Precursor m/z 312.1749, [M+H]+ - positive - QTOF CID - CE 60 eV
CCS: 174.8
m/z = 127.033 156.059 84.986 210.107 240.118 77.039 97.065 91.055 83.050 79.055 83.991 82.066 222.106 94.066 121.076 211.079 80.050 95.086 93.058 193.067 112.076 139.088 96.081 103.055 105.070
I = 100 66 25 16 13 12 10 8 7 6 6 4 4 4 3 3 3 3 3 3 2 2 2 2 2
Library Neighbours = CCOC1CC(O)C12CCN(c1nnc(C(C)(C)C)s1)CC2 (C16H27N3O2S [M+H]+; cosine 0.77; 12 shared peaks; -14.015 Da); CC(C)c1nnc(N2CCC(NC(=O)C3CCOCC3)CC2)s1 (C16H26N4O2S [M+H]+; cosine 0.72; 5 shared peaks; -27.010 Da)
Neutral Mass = 311.1667
Formula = C15H25N3O2S
Rdbe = 5
Smiles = CCCc1nnc(N2CCC3(CC2)C(O)CC3OCC)s1
